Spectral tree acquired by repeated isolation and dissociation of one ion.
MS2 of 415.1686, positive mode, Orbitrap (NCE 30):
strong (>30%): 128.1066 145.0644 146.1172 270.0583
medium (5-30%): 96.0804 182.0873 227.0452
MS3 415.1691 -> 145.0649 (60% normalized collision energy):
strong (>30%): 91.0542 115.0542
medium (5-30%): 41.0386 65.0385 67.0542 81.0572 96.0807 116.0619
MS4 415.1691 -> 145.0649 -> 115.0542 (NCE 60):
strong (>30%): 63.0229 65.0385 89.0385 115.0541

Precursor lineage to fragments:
C22H27N2O4S+ -(C12H18N2O3S)-> C10H9O+ -(CH2O)-> C9H7+
{"adduct": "[M+H]+", "formula": "C22H26N2O4S", "smiles": "c12ccc(C(=O)Nc3sccc3C(=O)N3CCC(O)(COC)CC3)cc1CCC2"}
